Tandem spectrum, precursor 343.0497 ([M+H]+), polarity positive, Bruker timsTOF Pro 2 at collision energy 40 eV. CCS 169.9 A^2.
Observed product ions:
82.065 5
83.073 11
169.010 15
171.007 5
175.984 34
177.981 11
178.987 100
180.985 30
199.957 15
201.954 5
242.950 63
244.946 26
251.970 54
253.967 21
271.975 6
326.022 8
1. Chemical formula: C12H14ClF3N2O2S
2. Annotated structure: NC1CCN(S(=O)(=O)c2ccc(Cl)cc2C(F)(F)F)CC1
